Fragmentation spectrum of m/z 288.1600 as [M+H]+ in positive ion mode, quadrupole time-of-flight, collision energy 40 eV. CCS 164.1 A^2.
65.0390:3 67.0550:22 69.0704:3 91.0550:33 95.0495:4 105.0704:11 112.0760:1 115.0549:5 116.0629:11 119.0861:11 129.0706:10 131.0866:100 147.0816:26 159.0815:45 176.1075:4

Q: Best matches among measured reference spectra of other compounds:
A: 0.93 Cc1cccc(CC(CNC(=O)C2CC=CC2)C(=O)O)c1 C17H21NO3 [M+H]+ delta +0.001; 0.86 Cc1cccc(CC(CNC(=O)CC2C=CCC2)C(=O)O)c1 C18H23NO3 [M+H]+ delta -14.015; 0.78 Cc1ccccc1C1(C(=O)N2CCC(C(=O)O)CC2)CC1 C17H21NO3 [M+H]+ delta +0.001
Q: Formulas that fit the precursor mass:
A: C9H23ClFN5O2 (+1.0 ppm), C17H21NO3 (+2.0 ppm), C15H23F2NS (+2.8 ppm); 16 CHNOPSFCl formulas within 10 ppm
Q: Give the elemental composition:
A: C17H21NO3
Q: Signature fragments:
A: 91.0550 = benzyl/tropylium
Q: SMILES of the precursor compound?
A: C(c1ccccc1C)C(CNC(=O)C1CC=CC1)C(=O)O
